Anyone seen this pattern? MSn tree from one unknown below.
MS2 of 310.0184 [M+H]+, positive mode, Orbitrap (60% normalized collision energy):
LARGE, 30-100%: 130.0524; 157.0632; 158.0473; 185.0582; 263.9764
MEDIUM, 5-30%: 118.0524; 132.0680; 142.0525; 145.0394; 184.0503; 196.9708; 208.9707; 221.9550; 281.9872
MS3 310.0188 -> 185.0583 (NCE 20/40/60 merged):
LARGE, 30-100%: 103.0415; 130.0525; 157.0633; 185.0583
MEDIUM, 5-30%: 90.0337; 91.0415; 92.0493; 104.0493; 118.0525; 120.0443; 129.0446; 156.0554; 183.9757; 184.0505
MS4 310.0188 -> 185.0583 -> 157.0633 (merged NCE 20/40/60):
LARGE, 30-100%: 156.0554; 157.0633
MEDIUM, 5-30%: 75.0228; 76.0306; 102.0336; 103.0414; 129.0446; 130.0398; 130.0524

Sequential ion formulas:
C12H13BrN3O2+ -(C2H6BrO)-> C10H7N3O+ -(CO)-> C9H7N3+
FORMULA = C12H12BrN3O2
NAME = ethyl 5-amino-1-(3-bromophenyl)-1H-pyrazole-4-carboxylate
SMILES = n1(-c2cccc(Br)c2)ncc(C(=O)OCC)c1N
